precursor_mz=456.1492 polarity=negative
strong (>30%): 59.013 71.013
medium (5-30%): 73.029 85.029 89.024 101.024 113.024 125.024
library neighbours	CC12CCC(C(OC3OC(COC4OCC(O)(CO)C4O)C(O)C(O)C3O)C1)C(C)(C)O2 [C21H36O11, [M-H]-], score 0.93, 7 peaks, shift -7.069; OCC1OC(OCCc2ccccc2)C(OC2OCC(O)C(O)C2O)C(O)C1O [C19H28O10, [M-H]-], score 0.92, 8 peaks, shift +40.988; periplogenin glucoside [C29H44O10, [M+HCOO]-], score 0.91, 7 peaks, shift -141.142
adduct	[M-H]-
neutral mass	457.1584
formula	C20H27NO11
precursor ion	C20H26NO11-
diagnostic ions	113.024 = hexuronic-acid or hexose ring fragment, 59.013 = acetate or sugar cross-ring ion
class	Carbohydrates and carbohydrate conjugates
np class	Amino acids and Peptides > Amino acid glycosides > Cyanogenic glycosides
smiles	N#CC(OC1OC(COC2OC(CO)C(O)C(O)C2O)C(O)C(O)C1O)c1ccccc1
instrument	Orbitrap ID-X
collision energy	60% (normalized)
